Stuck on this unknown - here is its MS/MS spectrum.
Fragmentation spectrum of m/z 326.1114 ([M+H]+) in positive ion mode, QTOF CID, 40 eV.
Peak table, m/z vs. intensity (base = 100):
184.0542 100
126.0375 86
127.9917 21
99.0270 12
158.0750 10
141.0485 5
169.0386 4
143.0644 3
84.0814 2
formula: C13H19N5OS2
smiles: CCc1cnc(CNC(=O)Nc2nnc(C(C)(C)C)s2)s1
